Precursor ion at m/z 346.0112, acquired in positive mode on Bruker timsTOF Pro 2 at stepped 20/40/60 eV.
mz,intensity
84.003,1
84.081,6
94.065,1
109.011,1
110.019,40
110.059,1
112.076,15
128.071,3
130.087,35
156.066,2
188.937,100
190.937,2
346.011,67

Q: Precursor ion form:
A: [M+H]+
Q: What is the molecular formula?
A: C13H16BrNO3S
Q: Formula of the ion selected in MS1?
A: C13H17BrNO3S+
Q: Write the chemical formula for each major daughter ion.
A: 188.937 C6H6BrS+, 130.087 C6H12NO2+, 112.076 C6H10NO+, 110.019 C6H6S+, 84.081 C5H10N+
Q: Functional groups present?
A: carboxylic acid, amide, piperidine, thiophene, aryl bromide
Q: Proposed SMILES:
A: C(=O)(C(C)c1ccc(Br)s1)N1CCC(C(=O)O)CC1
